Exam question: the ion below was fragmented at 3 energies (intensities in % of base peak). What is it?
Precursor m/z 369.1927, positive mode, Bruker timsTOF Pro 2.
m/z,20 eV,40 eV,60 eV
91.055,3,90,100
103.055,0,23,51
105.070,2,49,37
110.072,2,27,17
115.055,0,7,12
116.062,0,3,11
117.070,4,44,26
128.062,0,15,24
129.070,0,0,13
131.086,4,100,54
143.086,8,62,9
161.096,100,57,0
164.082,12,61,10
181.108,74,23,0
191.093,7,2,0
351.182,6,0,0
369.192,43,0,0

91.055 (C7H7+) becomes the base peak at high energy, while 161.096 (C11H13O+) holds that role at low energy.
ADDUCT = [M+H]+
FRAGMENTS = 181.108 C8H13N4O+; 164.082 C8H10N3O+; 161.096 C11H13O+; 143.086 C11H11+; 131.086 C10H11+; 129.070 C10H9+; 128.062 C10H8+; 117.070 C9H9+
FORMULA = C20H24N4O3
SMILES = Cn1cc(N2CCC(NC(=O)C3(c4ccccc4)CCOCC3)C2=O)cn1
